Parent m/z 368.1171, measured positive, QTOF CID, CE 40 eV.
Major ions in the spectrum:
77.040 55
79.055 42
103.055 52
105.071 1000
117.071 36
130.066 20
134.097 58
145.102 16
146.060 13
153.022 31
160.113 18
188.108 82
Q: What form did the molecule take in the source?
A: [M+H]+
Q: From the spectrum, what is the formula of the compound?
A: C20H18ClN3O2
Q: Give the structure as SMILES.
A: c1cccc(-c2noc(C3CC(=O)N(CCc4ccccc4)C3)n2)c1Cl
